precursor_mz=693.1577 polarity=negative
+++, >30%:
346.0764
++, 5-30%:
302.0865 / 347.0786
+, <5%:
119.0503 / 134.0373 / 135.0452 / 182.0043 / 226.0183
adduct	[2M-H]-
formula	C17H17NO5S
rdbe	10
smiles	O=C(O)c1cccc(CCNS(=O)(=O)c2ccc3c(c2)CCO3)c1
instrument	Bruker timsTOF Pro 2
collision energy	stepped 20/40/60 eV
ccs	240.9
